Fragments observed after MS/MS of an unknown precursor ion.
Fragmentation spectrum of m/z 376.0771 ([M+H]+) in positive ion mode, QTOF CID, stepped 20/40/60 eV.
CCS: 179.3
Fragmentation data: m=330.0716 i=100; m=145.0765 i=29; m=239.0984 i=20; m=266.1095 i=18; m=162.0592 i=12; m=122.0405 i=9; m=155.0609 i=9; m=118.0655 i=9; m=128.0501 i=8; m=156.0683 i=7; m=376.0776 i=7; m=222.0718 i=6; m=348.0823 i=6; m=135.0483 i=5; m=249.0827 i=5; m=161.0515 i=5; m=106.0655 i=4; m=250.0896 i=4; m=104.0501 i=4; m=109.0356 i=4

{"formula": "C17H14FN3O4S", "name": "2-{3-[1-(2-fluorophenyl)-1H-pyrazole-4-sulfonamido]phenyl}acetic acid", "smiles": "c1ccc(F)c(-n2cc(S(=O)(=O)Nc3cccc(CC(=O)O)c3)cn2)c1"}
